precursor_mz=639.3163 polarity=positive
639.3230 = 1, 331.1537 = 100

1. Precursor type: [2M+Na]+
2. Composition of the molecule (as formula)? C18H20N4O
3. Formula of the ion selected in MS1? C36H40N8NaO2+
4. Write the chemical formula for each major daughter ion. 331.1537 C18H20N4NaO+
5. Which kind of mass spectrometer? Bruker timsTOF Pro 2
6. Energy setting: 20 eV
7. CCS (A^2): 241.4
